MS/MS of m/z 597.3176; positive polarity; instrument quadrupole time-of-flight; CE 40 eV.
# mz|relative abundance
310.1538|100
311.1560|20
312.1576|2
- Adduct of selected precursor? [2M+Na]+
- Top-ranked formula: C16H21N3O2
- Formula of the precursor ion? C32H42N6NaO4+
